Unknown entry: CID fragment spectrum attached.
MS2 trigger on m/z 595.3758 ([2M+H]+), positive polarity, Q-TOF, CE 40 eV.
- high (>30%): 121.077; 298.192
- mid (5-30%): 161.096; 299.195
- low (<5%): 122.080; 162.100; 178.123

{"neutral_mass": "297.1841", "precursor_ion": "C36H47N6O2+", "fragments": "298.192 C18H24N3O+; 161.096 C11H13O+; 121.077 C7H9N2+", "formula": "C18H23N3O", "rdbe": "9", "groups": "amide; benzene ring; pyrazole", "smiles": "CC(C)(C)c1cccc(C(=O)NC2CCc3cn[nH]c3C2)c1"}
